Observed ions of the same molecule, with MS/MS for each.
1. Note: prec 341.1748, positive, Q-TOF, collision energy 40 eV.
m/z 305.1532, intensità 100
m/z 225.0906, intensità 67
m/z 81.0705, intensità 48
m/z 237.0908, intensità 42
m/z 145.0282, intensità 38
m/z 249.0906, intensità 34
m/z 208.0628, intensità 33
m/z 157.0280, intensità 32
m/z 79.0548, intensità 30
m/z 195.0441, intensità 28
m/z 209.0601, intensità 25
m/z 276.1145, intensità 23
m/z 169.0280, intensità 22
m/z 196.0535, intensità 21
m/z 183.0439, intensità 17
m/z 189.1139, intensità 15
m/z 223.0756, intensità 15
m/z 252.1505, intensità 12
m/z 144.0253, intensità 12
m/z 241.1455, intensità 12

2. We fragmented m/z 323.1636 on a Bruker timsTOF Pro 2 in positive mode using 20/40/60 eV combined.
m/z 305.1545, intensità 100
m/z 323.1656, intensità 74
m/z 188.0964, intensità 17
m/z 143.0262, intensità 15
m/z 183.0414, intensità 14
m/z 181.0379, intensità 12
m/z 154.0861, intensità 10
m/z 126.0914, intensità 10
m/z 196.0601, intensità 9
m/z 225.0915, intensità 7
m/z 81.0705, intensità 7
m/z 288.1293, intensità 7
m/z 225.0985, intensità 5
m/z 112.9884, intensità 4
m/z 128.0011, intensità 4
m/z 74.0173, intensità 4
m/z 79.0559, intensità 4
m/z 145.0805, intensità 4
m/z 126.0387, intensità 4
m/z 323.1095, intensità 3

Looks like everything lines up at 340.1675 from 341.1748 as [M+H]+; 340.1669 from 323.1636 as [M+H-H2O]+ neutral.
{"formula": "C16H25ClN4O2", "fragments": "from the [M+H]+ precursor, 305.1532 C16H22ClN4+; 249.0906 C12H14ClN4+; 208.0628 C10H11ClN3+; 157.0280 C5H6ClN4+; 81.0705 C6H9+", "smiles": "CC(O)(CNc1ncc(Cl)c(NCC(C)(O)C2CC2)n1)C1CC1"}
